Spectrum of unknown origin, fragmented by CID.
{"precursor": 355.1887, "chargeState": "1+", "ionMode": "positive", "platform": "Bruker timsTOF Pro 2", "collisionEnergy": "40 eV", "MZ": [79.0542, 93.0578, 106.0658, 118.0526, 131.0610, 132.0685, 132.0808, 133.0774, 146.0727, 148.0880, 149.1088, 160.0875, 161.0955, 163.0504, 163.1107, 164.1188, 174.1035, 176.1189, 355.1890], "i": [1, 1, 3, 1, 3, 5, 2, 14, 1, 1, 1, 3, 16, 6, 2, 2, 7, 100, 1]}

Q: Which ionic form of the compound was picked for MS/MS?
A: [M+H]+
Q: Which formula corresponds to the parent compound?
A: C18H22N6O2
Q: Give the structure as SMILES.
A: CNC(=O)c1ccc(C(=O)N2CCCC2c2ccc(N(C)C)nn2)cn1
